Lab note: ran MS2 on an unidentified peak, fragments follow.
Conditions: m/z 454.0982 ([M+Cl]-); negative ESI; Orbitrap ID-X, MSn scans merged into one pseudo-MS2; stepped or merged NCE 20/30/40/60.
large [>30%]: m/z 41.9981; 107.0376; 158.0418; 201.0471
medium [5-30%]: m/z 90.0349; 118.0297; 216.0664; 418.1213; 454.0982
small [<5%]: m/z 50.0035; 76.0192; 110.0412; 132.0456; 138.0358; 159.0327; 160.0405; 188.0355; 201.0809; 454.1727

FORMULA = C20H19F2N3O5
SMILES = O=C(Nc1ccc(OC(F)F)cc1)NC1CC(=O)N(c2ccc3c(c2)OCCO3)C1
